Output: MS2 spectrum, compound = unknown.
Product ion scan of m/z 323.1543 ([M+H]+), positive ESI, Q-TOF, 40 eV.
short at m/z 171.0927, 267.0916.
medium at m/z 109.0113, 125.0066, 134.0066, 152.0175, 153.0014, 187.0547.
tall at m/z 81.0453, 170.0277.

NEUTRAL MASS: 322.1463
PRECURSOR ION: C15H23N4O2S+
FRAGMENTS: 267.0916 C11H15N4O2S+; 170.0277 C7H8NO2S+; 153.0014 C7H5O2S+; 152.0175 C7H6NOS+; 134.0066 C7H4NS+; 125.0066 C6H5OS+; 109.0113 C6H5S+; 81.0453 C4H5N2+
NEUTRAL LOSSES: C4H8 (butene) to 267.0916
FORMULA: C15H22N4O2S
RDBE: 7
GROUPS: secondary amine, sulfonamide, benzene ring, pyrazole
SMILES: CC(C)(C)NS(=O)(=O)c1ccccc1CNCc1cc[nH]n1
